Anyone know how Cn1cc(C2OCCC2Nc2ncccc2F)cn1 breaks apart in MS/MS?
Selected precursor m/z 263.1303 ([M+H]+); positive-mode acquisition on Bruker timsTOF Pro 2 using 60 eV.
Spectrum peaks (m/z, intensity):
medium [5-30%] at m/z 76.0187 [C5H2N+],77.0390,80.0498 [C5H6N+],94.0655,105.0456,107.0612,113.0518 [C5H6FN2+],125.0510 [C6H6FN2+],188.0635 [C10H7FN3+].
large [30-100%] at m/z 95.0611,96.0253 [C5H3FN+],118.0533.
Ion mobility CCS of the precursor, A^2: 156.3
